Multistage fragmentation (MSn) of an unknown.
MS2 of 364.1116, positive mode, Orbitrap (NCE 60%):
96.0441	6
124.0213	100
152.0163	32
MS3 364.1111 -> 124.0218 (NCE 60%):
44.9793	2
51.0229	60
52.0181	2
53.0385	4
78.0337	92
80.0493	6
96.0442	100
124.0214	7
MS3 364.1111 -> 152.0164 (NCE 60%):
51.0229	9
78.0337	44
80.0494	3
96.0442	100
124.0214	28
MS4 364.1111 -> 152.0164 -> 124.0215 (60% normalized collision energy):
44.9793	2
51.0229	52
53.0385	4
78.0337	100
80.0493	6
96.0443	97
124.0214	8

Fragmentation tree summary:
C20H18N3O2S+ -(C14H12N2O2)-> C6H6NS+
C20H18N3O2S+ -(C13H12N2O)-> C7H6NOS+ -(CO)-> C6H6NS+
1. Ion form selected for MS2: [M+H]+
2. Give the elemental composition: C20H17N3O2S
3. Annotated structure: O=C(CSc1ccccn1)NN=Cc1cccc(Oc2ccccc2)c1
4. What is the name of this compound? N'-(3-phenoxybenzylidene)-2-(2-pyridinylsulfanyl)acetohydrazide
